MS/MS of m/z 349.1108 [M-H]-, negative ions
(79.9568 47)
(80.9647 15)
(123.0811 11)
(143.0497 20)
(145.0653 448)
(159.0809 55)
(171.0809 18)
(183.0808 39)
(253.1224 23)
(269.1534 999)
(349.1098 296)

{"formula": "C18H22O5S", "precursor_ion": "C18H21O5S-", "diagnostic_ions": "79.9568 = SO3 radical anion", "class": "Sulfated steroids", "np_class": "Terpenoids > Steroids", "groups": "ketone, sulfate ester, benzene ring, steroid-type tetracycle", "name": "Estrone sulfate", "smiles": "CC12CCC3c4ccc(OS(=O)(=O)O)cc4CCC3C1CCC2=O", "instrument": "Orbitrap ID-X, MSn scans merged into one pseudo-MS2", "collision_energy": "NCE 20/40/45/60 merged"}
